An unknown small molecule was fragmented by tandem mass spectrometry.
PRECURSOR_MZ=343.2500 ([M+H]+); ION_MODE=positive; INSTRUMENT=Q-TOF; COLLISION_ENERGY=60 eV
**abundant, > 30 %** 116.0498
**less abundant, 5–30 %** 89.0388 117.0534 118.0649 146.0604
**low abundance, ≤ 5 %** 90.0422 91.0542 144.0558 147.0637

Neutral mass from [M+H]+: 343.2500 - 1.0073 = 342.2427 Da.
13 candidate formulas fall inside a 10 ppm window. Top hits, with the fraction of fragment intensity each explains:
C17H31FN4O2 -1.1 ppm, 9%
C20H30N4O +2.2 ppm, 91%
C15H30F4N4 +6.0 ppm, 14%
C19H34O5 +6.1 ppm, 8%
C13H27FN10 +6.7 ppm, 32%
Result: C20H30N4O explains the most MS/MS signal at +2.2 ppm, RDBE 8.
Subformula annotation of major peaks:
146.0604 C9H8NO+, loss of C11H23N3
118.0649 C8H8N+, loss of C12H23N3O
116.0498 C8H6N+, loss of C12H25N3O
91.0542 C7H7+, loss of C13H24N4O; benzyl/tropylium
89.0388 C7H5+, loss of C13H26N4O
The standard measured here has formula C20H30N4O and structure COc1ccc(C#N)cc1CN1CCCCC(N2CCN(C)CC2)C1.
Positional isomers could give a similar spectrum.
